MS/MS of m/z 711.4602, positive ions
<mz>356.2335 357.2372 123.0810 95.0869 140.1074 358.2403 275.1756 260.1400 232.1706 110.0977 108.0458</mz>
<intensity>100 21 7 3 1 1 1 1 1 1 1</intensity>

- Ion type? [2M+H]+
- From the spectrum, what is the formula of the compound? C21H29N3O2
- Which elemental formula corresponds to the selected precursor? C42H59N6O4+
- Annotate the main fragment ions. 356.2335 C21H30N3O2+; 123.0810 C8H11O+
- Report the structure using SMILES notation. Cn1cccc1C(=O)NC12CCCC1N(C(=O)C13CCCCC1C3)CC2
- Instrument: Bruker timsTOF Pro 2
- Energy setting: 20/40/60 eV combined
- Collision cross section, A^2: 265.6
